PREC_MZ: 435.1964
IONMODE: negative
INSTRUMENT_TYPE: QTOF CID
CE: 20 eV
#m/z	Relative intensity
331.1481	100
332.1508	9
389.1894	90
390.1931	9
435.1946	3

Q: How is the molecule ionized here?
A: [M+HCOO]-
Q: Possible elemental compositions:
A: C16H33F3N2OS2 (-1.1 ppm), C21H30N2O3S (+1.2 ppm), C15H30ClF3N4O2 (-7.0 ppm); 81 CHNOPSFCl formulas within 10 ppm
Q: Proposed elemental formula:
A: C21H30N2O3S
Q: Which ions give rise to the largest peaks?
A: 389.1894 C21H29N2O3S-; 331.1481 C18H23N2O2S-
Q: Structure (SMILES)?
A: CC(C)(O)CC(=O)NC1(C2CCN(C(=O)C3CC3c3ccsc3)CC2)CC1
